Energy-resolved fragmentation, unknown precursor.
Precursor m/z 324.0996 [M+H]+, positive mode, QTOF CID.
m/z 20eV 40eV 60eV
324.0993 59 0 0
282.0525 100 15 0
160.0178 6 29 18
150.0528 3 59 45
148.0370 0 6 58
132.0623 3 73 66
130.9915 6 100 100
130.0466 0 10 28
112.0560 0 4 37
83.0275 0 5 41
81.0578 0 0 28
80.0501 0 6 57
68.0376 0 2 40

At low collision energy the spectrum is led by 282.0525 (C9H11F3N3O2S+); at high energy, 130.9915 (C3H3N2O2S+) takes over.
{"fragments": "282.0525 C9H11F3N3O2S+; 160.0178 C4H6N3O2S+; 150.0528 C6H7F3N+; 148.0370 C6H5F3N+; 132.0623 C6H8F2N+; 130.9915 C3H3N2O2S+; 130.0466 C6H6F2N+; 112.0560 C6H7FN+", "formula": "C12H16F3N3O2S", "smiles": "O=S(=O)(c1cnn(C(C)C)c1)N1CC=C(C(F)(F)F)CC1"}
